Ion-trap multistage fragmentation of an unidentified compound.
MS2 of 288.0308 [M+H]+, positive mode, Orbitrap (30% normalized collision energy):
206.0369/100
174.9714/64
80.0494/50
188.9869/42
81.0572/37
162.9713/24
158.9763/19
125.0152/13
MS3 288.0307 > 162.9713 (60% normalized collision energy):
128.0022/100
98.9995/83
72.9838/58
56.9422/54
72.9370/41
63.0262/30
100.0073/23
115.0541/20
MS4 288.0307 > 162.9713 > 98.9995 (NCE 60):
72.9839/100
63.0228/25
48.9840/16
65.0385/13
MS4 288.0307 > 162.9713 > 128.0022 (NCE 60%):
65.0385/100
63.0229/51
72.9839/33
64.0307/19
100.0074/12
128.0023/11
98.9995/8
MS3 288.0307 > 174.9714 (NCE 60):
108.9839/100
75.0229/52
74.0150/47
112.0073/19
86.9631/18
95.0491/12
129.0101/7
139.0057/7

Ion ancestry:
C11H12Cl2N3O2+ -(C5H7N3O)-> C6H5Cl2O+ -(CHClO)-> C5H4Cl+
C11H12Cl2N3O2+ -(C5H7N3O)-> C6H5Cl2O+ -(Cl)-> C6H5ClO+
C11H12Cl2N3O2+ -(C4H7N3O)-> C7H5Cl2O+
- What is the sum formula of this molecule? C11H11Cl2N3O2
- Which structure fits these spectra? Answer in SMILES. OCc1cn(CCOc2c(Cl)cccc2Cl)nn1
